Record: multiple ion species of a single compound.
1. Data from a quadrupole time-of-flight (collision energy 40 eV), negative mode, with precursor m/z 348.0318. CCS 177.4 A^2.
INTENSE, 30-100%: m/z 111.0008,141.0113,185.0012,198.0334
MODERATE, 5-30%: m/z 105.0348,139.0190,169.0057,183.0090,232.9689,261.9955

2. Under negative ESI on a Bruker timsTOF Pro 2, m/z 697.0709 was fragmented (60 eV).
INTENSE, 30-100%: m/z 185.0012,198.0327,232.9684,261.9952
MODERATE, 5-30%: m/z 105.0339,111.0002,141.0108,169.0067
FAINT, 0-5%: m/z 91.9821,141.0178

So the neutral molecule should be 349.0391 from 348.0318 as [M-H]-; 349.0391 from 697.0709 as [2M-H]-.
1. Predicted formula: C13H16ClNO6S
2. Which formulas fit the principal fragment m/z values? from the [M-H]- precursor, 232.9689 C8H6ClO4S-, 169.0057 C8H6ClO2-, 141.0113 C7H6ClO-, 111.0008 C6H4Cl-, 105.0348 C7H5O-
3. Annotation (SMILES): C(CC)(C(=O)O)N(C)S(=O)(=O)c1ccc(C(=O)OC)c(Cl)c1
